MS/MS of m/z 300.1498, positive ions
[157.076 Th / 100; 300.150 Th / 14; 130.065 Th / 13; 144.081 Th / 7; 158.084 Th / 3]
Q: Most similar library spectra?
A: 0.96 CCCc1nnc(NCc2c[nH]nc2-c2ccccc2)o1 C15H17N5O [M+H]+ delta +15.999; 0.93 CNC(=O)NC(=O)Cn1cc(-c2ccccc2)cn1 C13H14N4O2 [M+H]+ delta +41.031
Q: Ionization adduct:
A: [M+H]+
Q: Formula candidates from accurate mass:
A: C20H17N3 (+0.9 ppm), C10H26N3O3PS (-2.4 ppm), C17H18FN3O (-2.9 ppm), C12H21N5O2S (+3.1 ppm); 13 CHNOPSFCl formulas within 5 ppm
Q: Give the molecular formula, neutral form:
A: C20H17N3
Q: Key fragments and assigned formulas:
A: 157.076 C10H9N2+; 144.081 C10H10N+; 130.065 C9H8N+
Q: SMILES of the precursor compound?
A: c1cccc2nc(CNCc3ccc4ccccc4n3)ccc12
Q: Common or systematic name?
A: bis(quinolylmethyl)amine
Q: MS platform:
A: Orbitrap ID-X
Q: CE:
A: NCE 20/30/60 merged
